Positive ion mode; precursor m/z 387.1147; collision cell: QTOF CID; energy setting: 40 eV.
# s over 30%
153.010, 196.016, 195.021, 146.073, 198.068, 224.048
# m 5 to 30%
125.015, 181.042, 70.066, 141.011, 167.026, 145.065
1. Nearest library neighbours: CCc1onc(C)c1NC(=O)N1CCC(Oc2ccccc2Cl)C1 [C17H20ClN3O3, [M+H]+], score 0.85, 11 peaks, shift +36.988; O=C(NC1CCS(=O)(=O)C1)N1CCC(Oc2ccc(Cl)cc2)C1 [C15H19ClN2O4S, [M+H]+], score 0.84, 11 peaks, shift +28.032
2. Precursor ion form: [M+H]+
3. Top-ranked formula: C17H23ClN2O4S
4. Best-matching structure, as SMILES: CS(=O)(=O)CC1(CNC(=O)N2CCC(Oc3ccccc3Cl)C2)CC1
5. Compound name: 3-(2-chlorophenoxy)-N-{[1-(methanesulfonylmethyl)cyclopropyl]methyl}pyrrolidine-1-carboxamide
